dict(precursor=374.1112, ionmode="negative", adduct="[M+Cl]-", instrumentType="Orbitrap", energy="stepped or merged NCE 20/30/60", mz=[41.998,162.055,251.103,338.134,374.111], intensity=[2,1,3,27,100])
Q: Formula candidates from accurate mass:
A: C15H24ClF2NO3 (+1.5 ppm), C15H21N3O6 (-3.6 ppm), C11H17F4N7O (-3.8 ppm), C9H19F2N9OS (+4.9 ppm); 23 CHNOPSFCl formulas within 5 ppm
Q: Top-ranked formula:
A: C15H21N3O6
Q: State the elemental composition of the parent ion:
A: C15H21ClN3O6-
Q: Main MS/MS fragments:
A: 338.134 C15H20N3O6-
Q: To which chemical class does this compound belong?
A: Benzenoids > Benzene and substituted derivatives > Benzoic acids and derivatives
Q: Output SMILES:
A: O=C(NCCO)c1cc(C(=O)NCCO)cc(C(=O)NCCO)c1
Q: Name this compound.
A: LM 22A4
